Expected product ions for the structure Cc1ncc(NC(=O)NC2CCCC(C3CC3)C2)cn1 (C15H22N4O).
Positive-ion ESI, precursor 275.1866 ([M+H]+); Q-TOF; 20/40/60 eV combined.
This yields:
136.0515|100 C6H6N3O+ / 275.1871|65 C15H23N4O+ / 110.0723|50 C5H8N3+ / 83.0616|13 C4H7N2+ / 140.1441|5 C9H18N+
109.0404|5 / 108.0564|4 C5H6N3+ / 81.0711|4 C6H9+ / 123.1178|4 C9H15+ / 81.0459|4 C4H5N2+
